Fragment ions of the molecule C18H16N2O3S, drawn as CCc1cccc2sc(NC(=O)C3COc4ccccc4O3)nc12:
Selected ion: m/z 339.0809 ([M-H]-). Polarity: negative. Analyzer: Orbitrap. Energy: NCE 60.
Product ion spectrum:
93.034 100% C6H5O-, 109.029 11% C6H5O2-, 121.029 85% C7H5O2-, 149.024 3% C8H5O3-, 177.048 20% C9H9N2S-
